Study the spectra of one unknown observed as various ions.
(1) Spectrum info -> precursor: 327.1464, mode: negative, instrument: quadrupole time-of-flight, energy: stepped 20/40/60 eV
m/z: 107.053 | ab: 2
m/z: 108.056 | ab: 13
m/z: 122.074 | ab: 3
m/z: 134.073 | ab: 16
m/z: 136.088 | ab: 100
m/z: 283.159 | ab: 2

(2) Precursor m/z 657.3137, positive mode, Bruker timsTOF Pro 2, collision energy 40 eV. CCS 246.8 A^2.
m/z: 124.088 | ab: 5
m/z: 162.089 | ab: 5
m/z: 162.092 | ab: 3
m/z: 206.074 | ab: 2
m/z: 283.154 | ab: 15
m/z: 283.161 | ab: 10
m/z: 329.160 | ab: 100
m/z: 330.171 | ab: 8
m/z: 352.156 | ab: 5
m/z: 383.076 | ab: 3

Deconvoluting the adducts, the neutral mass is 328.1537 from 327.1464 as [M-H]-; 328.1532 from 657.3137 as [2M+H]+.
1. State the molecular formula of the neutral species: C17H20N4O3
2. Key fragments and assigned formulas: from the [M-H]- precursor, 136.088 C7H10N3-; 134.073 C7H8N3-; 108.056 C5H6N3-
3. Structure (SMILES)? O=C(O)C1c2ccccc2OCCN1Cc1nnc2n1CCCC2
